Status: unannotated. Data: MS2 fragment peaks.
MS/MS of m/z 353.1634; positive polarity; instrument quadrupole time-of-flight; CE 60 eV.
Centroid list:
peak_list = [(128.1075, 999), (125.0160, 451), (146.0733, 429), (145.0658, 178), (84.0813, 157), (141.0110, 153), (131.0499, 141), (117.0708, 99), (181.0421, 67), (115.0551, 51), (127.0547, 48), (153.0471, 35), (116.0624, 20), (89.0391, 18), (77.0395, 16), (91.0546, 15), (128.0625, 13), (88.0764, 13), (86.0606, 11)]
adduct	[M+H]+
formula	C18H25ClN2O3
name	N-(8-chloro-2,3,4,5-tetrahydro-1-benzoxepin-5-yl)-2-methyl-2-(morpholin-4-yl)propanamide
smiles	CC(C)(C(=O)NC1CCCOc2cc(Cl)ccc21)N1CCOCC1
